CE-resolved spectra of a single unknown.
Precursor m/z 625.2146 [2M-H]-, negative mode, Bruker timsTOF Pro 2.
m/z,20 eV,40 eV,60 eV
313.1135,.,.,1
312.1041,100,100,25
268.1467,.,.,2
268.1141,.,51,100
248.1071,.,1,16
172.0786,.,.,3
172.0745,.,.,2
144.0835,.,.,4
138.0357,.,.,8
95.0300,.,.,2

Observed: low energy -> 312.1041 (C18H15FNO3-) base peak; high energy -> 268.1141 (C17H15FNO-) base peak.
Empirical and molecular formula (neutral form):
C18H16FNO3
Structure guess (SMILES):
c1c(F)cc(C(=O)N2CCc3ccc(C)cc3C2)cc1C(=O)O
